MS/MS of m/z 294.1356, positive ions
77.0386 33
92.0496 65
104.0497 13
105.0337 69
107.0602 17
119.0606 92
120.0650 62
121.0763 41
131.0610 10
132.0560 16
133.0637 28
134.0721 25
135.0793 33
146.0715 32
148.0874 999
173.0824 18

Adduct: [M+H]+
Candidate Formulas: C13H24FNOS2 (0.0 ppm), C10H20ClF4N3 (+0.5 ppm), C16H15N5O (+2.3 ppm); 23 CHNOPSFCl formulas within 10 ppm
Formula: C16H15N5O
Fragments: 148.0874 C8H10N3+, 121.0763 C7H9N2+, 119.0606 C7H7N2+, 92.0496 C6H6N+, 77.0386 C6H5+
Smiles: C1Cc2cncnc2CN1Cc1noc(-c2ccccc2)n1
Name: 5-phenyl-3-({5H,6H,7H,8H-pyrido[3,4-d]pyrimidin-7-yl}methyl)-1,2,4-oxadiazole
Instrument: Bruker timsTOF Pro 2
Collision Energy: 40 eV
Ccs: 172.3
